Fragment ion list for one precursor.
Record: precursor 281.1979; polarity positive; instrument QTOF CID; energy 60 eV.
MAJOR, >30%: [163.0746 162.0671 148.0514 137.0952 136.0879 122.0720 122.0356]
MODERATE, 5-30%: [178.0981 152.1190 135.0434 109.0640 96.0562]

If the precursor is [M+H]+, then M = 281.1979 - 1.0073 = 280.1906 Da.
Tolerance 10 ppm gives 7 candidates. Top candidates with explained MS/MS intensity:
C14H24N4O2 +2.5 ppm, 72%
C12H29N2O3P -3.4 ppm, 68%
C9H25ClN8 +5.5 ppm, 56%
Looks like C14H24N4O2 is the answer: fragments fit, +2.5 ppm, RDBE 5.
Candidate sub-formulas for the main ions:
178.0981 C9H12N3O+, loss of C5H13NO
162.0671 C8H8N3O+, loss of C6H17NO
152.1190 C8H14N3+, loss of C6H11NO2
136.0879 C7H10N3+, loss of C7H15NO2
122.0356 C5H4N3O+, loss of C9H21NO
96.0562 C4H6N3+, loss of C10H19NO2
Bond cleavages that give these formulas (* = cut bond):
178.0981 *C(=O)Nc1cnc(C(C)(C)C)nc1
152.1190 *Nc1cnc(C(C)(C)C)nc1
122.0356 *C(=O)Nc1cnc(*)nc1
96.0562 *Nc1cnc(*)nc1
This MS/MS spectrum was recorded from CCC(COC)NC(=O)Nc1cnc(C(C)(C)C)nc1, which has the formula C14H24N4O2.
